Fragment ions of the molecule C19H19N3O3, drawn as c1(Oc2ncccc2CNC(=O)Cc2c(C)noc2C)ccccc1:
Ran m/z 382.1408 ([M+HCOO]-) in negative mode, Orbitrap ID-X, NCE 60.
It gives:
strong (>30%): 44.998 93.034
medium (5-30%): 69.034
weak (<5%): 110.061
